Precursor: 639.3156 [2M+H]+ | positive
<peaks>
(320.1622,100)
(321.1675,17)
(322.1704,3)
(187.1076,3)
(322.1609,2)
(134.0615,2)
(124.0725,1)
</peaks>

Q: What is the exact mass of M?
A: 319.1532
Q: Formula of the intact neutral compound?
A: C16H21N3O4
Q: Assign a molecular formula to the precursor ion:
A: C32H43N6O8+
Q: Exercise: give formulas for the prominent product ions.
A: 320.1622 C16H22N3O4+
Q: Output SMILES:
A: Cc1ccc(CC(=O)NC2CCCCN(CC(=O)O)C2=O)cn1
Q: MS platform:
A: Bruker timsTOF Pro 2
Q: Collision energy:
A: 40 eV
Q: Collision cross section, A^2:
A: 233.8
